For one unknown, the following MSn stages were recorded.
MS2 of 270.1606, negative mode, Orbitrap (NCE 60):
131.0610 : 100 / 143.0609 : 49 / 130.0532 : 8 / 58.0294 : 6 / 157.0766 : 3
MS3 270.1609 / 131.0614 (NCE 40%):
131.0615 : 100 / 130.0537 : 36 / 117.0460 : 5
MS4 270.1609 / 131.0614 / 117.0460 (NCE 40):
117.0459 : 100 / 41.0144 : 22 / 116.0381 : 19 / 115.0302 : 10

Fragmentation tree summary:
C16H20N3O-, minus C8H13NO gives C8H7N2-, minus CH2 gives C7H5N2-
adduct	[M-H]-
formula	C16H21N3O
smiles	O=C(CCCc1nc2ccccc2[nH]1)NC1CCCC1
